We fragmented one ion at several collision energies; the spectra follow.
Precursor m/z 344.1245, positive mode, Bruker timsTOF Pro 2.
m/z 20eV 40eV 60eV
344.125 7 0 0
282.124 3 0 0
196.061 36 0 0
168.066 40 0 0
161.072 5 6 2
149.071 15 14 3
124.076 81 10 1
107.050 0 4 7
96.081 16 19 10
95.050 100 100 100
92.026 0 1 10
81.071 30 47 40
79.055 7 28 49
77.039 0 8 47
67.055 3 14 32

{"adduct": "[M+H]+", "fragments": "168.066 C8H10NO3+, 149.071 C8H9N2O+, 124.076 C7H10NO+, 96.081 C6H10N+, 95.050 C6H7O+, 81.071 C6H9+, 79.055 C6H7+, 77.039 C6H5+", "formula": "C17H17N3O5", "smiles": "c1c(OC)cccc1-c1noc(CN2C(=O)OC3(CCCC3)C2=O)n1", "name": "3-{[3-(3-methoxyphenyl)-1,2,4-oxadiazol-5-yl]methyl}-1-oxa-3-azaspiro[4.4]nonane-2,4-dione"}
